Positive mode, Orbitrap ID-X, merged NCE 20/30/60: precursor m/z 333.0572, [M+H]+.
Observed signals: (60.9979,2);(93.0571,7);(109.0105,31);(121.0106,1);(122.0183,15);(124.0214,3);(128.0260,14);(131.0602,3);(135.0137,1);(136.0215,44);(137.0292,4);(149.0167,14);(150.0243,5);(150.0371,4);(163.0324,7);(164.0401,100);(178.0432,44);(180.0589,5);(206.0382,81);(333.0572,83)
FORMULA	C15H13ClN4OS
SMILES	Cn1c(=NNC(=O)Nc2ccc(Cl)cc2)sc2ccccc21
